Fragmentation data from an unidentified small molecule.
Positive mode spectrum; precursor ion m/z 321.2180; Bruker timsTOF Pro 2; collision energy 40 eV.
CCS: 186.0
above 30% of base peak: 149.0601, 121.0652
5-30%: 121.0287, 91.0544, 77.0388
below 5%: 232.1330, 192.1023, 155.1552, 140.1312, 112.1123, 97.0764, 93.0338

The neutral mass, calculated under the [M+H]+ assumption, is 321.2180 - 1.0073 = 320.2107 Da.
15 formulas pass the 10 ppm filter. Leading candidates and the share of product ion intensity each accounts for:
C18H28N2O3 +2.3 ppm, 98%
C13H29ClN6O +5.0 ppm, 4%
C16H25FN6 -5.5 ppm, 10%
C12H29N6O2P +5.5 ppm, 4%
C11H25FN8O2 +7.1 ppm, 4%
m/z 149.0601 fits C9H9O2+ from C18H28N2O3 but has no sub-formula in C16H25FN6.
Fragment-based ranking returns C18H28N2O3; error = +2.3 ppm, RDBE = 6.
Proposed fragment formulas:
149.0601 C9H9O2+, loss of C9H20N2O
121.0652 C8H9O+, loss of C10H20N2O2
121.0287 C7H5O2+, loss of C11H24N2O
93.0338 C6H5O+, loss of C12H24N2O2
91.0544 C7H7+, loss of C11H22N2O3
77.0388 C6H5+, loss of C12H24N2O3; phenyl
Possible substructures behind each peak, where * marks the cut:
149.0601 *C(=O)c1cccc(OCC)c1
121.0652 *c1cccc(OCC)c1
121.0287 *Oc1cccc(C(*)=O)c1
93.0338 *Oc1cccc(*)c1
The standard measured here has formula C18H28N2O3 and structure C(C)Oc1cccc(C(=O)N2CCN(CC(C)(C)O)CC2C)c1.
